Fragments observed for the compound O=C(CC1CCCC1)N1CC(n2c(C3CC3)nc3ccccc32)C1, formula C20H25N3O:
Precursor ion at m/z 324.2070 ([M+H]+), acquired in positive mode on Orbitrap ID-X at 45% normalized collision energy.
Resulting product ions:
strong (>30%): 56.049
medium (5-30%): 55.054 83.085 111.080 131.060 159.091 185.107 324.207
